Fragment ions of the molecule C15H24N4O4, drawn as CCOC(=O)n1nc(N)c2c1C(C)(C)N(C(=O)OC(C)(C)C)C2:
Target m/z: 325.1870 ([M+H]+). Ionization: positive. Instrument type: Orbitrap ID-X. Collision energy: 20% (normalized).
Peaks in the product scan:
124.087:0.05 <C6H10N3+>; 197.103:0.12 <C8H13N4O2+>; 225.135:0.04 <C10H17N4O2+>; 241.093:0.08 <C9H13N4O4+>; 269.124:1.00 <C11H17N4O4+>; 325.187:0.14 <C15H25N4O4+>
